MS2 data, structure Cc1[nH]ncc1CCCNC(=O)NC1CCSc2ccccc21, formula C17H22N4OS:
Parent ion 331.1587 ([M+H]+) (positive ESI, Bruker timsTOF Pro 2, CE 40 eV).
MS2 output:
# s, above 30% of base peak
116.0623,149.0424,166.0981
# m, 5-30%
95.0603,115.0544,123.0917,134.0188
Ion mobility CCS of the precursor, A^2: 167.4
